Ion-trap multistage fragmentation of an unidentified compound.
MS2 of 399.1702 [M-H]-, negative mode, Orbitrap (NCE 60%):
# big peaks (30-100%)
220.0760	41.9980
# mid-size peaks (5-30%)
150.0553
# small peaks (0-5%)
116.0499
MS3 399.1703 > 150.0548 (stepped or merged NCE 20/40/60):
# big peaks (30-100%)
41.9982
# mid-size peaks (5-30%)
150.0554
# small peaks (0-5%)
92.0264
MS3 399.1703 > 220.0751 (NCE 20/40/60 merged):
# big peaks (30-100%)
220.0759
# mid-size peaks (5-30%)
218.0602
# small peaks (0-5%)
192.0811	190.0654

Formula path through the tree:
C25H23N2O3- -(C10H13NO2)-> C15H10NO-
1. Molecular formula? C25H24N2O3
2. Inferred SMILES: COc1ccc(C(CNC(=O)c2cccc(OC)c2)c2c[nH]c3ccccc23)cc1
